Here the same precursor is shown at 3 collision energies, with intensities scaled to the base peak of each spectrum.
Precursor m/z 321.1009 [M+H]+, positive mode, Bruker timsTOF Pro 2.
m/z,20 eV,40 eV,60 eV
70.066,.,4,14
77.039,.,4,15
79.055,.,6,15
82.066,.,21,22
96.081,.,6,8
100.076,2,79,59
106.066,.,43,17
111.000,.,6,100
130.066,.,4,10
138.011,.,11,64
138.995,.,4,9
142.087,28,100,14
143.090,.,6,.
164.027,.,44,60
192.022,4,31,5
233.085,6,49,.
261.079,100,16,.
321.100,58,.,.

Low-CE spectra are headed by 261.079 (C14H14ClN2O+); high-CE spectra are headed by 111.000 (C6H4Cl+).
Which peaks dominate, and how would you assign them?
261.079 C14H14ClN2O+; 233.085 C13H14ClN2+; 192.022 C10H7ClNO+; 164.027 C9H7ClN+; 142.087 C7H12NO2+; 130.066 C9H8N+; 111.000 C6H4Cl+; 106.066 C7H8N+
Formula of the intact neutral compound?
C16H17ClN2O3
Structure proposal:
c1(-c2cc(CN3CCCC3CC(=O)O)on2)ccc(Cl)cc1
